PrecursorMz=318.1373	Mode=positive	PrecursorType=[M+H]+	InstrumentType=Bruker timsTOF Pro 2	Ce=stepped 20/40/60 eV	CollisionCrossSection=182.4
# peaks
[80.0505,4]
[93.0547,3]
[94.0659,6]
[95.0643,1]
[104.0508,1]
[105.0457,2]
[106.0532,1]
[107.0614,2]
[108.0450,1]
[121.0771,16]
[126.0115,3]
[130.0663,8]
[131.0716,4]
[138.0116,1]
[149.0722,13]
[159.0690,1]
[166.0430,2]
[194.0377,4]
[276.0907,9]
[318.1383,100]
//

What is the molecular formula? C17H20ClN3O. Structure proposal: CC(C)N(C(=O)C1CC1c1cnn(C)c1)c1ccc(Cl)cc1.
